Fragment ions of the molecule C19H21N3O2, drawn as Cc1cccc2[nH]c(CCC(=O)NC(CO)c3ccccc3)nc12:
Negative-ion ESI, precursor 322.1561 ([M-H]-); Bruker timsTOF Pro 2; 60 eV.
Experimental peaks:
73.0304 2 C3H5O2-
131.0613 11 C8H7N2-
144.0690 35 C9H8N2-
156.0698 8 C10H8N2-
157.0772 100 C10H9N2-
159.0938 6 C10H11N2-
182.0733 3 C11H8N3-
